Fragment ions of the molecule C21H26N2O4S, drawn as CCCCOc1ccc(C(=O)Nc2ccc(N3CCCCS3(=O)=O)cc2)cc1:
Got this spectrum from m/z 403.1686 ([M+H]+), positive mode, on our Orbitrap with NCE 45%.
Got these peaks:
[95.0487 <3>; 121.0281 <100>; 177.0909 <95>; 225.0702 <2>; 254.1055 <3>; 310.1687 <5>; 323.1759 <2>; 347.1069 <2>]
